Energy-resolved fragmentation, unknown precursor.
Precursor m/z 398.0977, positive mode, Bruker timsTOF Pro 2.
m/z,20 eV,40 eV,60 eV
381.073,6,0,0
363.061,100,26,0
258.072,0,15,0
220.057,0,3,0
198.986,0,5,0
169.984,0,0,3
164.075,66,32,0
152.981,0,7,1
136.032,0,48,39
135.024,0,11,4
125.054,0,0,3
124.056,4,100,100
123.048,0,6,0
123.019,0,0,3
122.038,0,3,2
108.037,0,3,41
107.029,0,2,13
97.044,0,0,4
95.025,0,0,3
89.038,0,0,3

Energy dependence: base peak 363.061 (C17H13F2N2O3S+) at low CE -> 124.056 (C7H7FN+) at high CE.
{"adduct": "[M+NH4]+", "fragments": "363.061 C17H13F2N2O3S+; 135.024 C8H4FO+; 124.056 C7H7FN+; 107.029 C7H4F+", "formula": "C17H14F2N2O4S", "smiles": "Cc1c(F)cc(C(=O)O)cc1S(=O)(=O)N(CCC#N)c1ccc(F)cc1"}
